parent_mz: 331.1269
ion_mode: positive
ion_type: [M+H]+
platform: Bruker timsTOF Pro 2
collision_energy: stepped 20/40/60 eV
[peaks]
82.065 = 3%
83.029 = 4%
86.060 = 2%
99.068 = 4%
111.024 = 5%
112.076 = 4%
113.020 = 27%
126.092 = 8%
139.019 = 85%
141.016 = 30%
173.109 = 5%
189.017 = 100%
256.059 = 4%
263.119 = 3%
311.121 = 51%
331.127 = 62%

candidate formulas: C17H21ClF2O2 (-0.6 ppm), C15H17F3N2O3 (+1.5 ppm), C18H19FN2OS (-1.8 ppm), C19H20FO2P (+3.4 ppm), C14H25Cl2FO3 (+9.5 ppm); 65 CHNOPSFCl formulas within 10 ppm
formula: C15H17F3N2O3
fragments: 311.121 C15H17F2N2O3+, 189.017 C8H4F3O2+, 139.019 C7H4FO2+, 126.092 C7H12NO+, 113.020 C6H3F2+, 111.024 C6H4FO+, 99.068 C5H9NO+, 83.029 C5H4F+
neutral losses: FH (hydrogen fluoride) to 311.121
smiles: CN1CCOC2CN(C(=O)c3ccc(F)cc3OC(F)F)CC21
